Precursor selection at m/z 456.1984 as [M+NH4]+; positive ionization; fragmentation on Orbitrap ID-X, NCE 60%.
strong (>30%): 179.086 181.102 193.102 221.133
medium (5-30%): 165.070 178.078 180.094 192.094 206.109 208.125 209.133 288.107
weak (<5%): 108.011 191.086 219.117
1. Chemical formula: C21H30N2O4S2
2. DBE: 8
3. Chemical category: Benzene and substituted derivatives / Biphenyls and derivatives
4. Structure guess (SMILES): CC(CNS(=O)(=O)C(C)C)c1ccc(-c2ccc(CCNS(C)(=O)=O)cc2)cc1
5. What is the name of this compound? Mibampator
